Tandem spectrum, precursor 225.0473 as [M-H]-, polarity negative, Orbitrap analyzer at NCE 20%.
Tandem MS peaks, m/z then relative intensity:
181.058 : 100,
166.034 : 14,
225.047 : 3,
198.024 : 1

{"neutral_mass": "226.0554", "formula": "C10H8F2N2O2", "neutral_losses": "CO2 (carbon dioxide) to 181.058", "smiles": "Cc1nc2cc(F)c(F)cc2n1CC(=O)O"}
